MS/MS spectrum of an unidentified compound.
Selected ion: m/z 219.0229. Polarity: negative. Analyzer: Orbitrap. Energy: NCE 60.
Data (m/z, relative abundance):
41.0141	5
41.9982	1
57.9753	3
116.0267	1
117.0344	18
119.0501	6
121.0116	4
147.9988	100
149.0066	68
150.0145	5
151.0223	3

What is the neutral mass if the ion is [M-H]-? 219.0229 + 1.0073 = 220.0302 Da.
The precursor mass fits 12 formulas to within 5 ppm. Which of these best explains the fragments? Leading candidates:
C8H10FO4P +0.5 ppm, 12%
C10H8N2O2S -2.1 ppm, 100%
C12H9ClO2 +4.9 ppm, 12%
Assigning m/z 147.9988 as C8H4OS- works for C10H8N2O2S; the same peak has no subformula in C12H9ClO2.
Looks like C10H8N2O2S is the answer: fragments fit, -2.1 ppm, RDBE 8.
Annotated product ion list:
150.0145 C8H6OS-, loss of C2HN2O
149.0066 C8H5OS-, loss of C2H2N2O
147.9988 C8H4OS-, loss of C2H3N2O
119.0501 C8H7O-, loss of C2N2OS
117.0344 C8H5O-, loss of C2H2N2OS
Fragment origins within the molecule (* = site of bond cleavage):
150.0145 *SC(*)=Cc1ccc(O)cc1
149.0066 *SC(*)=Cc1ccc(O)cc1
147.9988 *SC(*)=Cc1ccc(O)cc1
119.0501 *C(*)=Cc1ccc(O)cc1
Chemical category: Benzenoids > Phenols > 1-hydroxy-2-unsubstituted benzenoids
The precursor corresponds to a C10H8N2O2S species with structure Oc1ccc(C=C2SC(N)=NC2=O)cc1.
